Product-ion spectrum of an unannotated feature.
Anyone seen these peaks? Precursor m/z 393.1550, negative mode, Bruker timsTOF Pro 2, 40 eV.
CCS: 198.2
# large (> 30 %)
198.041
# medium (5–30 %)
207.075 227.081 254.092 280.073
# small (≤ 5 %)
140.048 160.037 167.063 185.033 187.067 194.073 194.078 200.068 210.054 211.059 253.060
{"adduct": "[M-H]-", "fragments": "280.073 C13H9F3N3O-, 254.092 C12H11F3N3-, 227.081 C11H10F3N2-", "formula": "C19H21F3N4O2", "rdbe": "10", "smiles": "CCc1c(NC(=O)NCC23CC(CO2)C3)cnn1-c1cccc(C(F)(F)F)c1"}
